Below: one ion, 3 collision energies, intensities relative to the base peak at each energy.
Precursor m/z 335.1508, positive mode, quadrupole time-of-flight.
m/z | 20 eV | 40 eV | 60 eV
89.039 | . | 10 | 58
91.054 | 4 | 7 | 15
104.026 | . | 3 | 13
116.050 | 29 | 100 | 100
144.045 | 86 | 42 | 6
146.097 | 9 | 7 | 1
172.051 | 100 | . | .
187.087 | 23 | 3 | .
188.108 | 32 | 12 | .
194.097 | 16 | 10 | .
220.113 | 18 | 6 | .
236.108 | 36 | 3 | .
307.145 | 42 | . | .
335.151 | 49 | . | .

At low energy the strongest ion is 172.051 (C9H6N3O+), but at high energy 116.050 (C8H6N+) outgrows it.
The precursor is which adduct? [M+H]+. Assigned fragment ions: 236.108 C16H14NO+; 220.113 C16H14N+; 194.097 C14H12N+; 172.051 C9H6N3O+; 144.045 C9H6NO+; 116.050 C8H6N+; 91.054 C7H7+; 89.039 C7H5+. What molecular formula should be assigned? C19H18N4O2. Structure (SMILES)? O=C(c1ccccc1-n1ccnn1)N1CCOC(c2ccccc2)C1. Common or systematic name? 2-phenyl-4-[2-(1H-1,2,3-triazol-1-yl)benzoyl]morpholine.
